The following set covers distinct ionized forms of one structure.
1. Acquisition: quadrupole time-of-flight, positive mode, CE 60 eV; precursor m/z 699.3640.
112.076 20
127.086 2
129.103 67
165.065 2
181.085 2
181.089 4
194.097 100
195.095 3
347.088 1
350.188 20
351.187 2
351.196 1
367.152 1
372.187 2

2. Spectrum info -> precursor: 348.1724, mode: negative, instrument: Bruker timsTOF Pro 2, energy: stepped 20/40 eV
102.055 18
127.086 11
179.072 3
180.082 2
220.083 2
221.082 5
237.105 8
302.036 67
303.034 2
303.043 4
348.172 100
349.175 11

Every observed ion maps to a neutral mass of 349.1784 from 699.3640 as [2M+H]+; 349.1797 from 348.1724 as [M-H]-.
1. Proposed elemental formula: C21H23N3O2
2. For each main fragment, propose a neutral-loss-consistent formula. from the [M-H]- precursor, 237.105 C15H13N2O-
3. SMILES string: NC(=O)C1CCN(C(=O)CNc2ccc3c(c2)Cc2ccccc2-3)CC1
